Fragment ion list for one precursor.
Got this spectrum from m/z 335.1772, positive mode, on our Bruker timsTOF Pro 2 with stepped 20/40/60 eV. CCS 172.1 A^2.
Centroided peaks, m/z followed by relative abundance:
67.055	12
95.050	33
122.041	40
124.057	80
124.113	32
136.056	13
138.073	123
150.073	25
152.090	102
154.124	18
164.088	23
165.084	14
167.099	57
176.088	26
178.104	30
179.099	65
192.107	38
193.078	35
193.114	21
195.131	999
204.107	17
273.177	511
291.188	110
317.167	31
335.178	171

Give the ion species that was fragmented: [M+H]+
Give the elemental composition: C18H23FN2O3
Deduced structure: O=C(O)C1(C(=O)N2CCCN(c3ccccc3F)CC2)CCCC1
